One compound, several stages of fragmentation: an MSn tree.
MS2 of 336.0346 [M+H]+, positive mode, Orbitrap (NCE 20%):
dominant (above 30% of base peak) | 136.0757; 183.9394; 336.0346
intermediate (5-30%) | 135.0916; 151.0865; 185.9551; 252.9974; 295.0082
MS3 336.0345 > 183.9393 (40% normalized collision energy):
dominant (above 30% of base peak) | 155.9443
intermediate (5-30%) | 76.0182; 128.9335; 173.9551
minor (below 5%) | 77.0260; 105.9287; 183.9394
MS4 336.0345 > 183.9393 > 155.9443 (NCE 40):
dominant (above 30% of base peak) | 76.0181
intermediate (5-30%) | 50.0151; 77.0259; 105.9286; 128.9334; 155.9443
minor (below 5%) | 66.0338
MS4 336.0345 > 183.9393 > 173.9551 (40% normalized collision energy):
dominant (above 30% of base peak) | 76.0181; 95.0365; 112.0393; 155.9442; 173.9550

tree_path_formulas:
C14H15BrN3O2+ -(C8H12N2O)-> C6H3BrNO+ -(CO)-> C5H3BrN+
FORMULA	C14H14BrN3O2
SMILES	Cc1cc(C2CCCN2C(=O)c2cncc(Br)c2)on1
